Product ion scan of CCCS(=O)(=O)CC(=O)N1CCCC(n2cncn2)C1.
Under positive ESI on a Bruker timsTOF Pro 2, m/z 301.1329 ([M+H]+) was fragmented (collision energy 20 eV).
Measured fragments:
ABUNDANT: [301.133, 232.101]
LESS ABUNDANT: [84.081, 178.054, 166.054, 234.099]
LOW ABUNDANCE: [67.054]
